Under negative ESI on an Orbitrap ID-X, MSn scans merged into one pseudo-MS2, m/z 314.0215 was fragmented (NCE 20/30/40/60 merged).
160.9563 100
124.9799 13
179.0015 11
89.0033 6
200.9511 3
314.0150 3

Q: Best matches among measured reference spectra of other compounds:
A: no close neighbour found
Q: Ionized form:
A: [M-H]-
Q: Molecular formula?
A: C11H11Cl2N5O2
Q: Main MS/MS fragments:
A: 200.9511 C8H3Cl2O2-; 160.9563 C6H3Cl2O-; 124.9799 C6H2ClO-; 89.0033 C6HO-
Q: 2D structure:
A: CCn1nnc(NC(=O)COc2ccc(Cl)cc2Cl)n1
